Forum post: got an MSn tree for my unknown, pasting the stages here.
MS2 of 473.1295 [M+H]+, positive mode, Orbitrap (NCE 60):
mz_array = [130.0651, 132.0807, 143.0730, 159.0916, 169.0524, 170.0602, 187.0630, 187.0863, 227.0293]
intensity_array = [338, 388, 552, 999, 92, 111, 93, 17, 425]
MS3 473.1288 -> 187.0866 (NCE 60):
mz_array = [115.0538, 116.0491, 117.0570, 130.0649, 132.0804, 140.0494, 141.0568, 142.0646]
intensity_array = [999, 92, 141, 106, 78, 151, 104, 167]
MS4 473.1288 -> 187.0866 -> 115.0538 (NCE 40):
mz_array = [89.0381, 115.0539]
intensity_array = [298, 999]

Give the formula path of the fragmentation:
C22H19F6N2O3+ -(C11H8F6O2)-> C11H11N2O+ -(C2H4N2O)-> C9H7+
{"formula": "C22H18F6N2O3", "class": "Organic acids and derivatives > Carboxylic acids and derivatives > Amino acids, peptides, and analogues", "smiles": "CC(=O)NC(Cc1c[nH]c2ccccc12)C(=O)OCc1cc(C(F)(F)F)cc(C(F)(F)F)c1"}
